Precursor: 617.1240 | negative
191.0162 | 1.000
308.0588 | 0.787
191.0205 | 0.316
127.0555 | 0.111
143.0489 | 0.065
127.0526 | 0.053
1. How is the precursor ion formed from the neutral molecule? [2M-H]-
2. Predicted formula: C14H15NO5S
3. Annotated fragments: 308.0588 C14H14NO5S-, 127.0555 C10H7-
4. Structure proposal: CC(O)C(NS(=O)(=O)c1ccc2ccccc2c1)C(=O)O
5. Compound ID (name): 3-hydroxy-2-(naphthalene-2-sulfonamido)butanoic acid
6. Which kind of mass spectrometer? Bruker timsTOF Pro 2
7. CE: 20/40/60 eV combined
